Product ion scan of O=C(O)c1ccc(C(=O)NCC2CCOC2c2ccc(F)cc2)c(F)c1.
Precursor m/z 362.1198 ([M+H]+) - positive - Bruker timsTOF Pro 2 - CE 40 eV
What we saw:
109.0450: 28 C7H6F+; 133.0450: 37 C9H6F+; 146.0531: 187 C10H7F+; 161.0764: 133 C11H10F+; 167.0145: 1000 C8H4FO3+
